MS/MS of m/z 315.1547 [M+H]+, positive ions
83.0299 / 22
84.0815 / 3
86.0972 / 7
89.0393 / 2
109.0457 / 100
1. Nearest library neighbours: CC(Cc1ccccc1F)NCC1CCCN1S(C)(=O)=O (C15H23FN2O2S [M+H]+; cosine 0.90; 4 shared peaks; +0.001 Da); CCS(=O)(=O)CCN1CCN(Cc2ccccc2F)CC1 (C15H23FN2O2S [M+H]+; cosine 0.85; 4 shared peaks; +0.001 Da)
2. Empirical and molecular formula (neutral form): C15H23FN2O2S
3. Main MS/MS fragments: 109.0457 C7H6F+, 86.0972 C5H12N+, 84.0815 C5H10N+
4. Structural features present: tertiary amine, sulfonamide, benzene ring, aryl fluoride
5. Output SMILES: CCN1CCCN(S(=O)(=O)Cc2cccc(F)c2)C(C)C1
6. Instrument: Bruker timsTOF Pro 2
7. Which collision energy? 60 eV
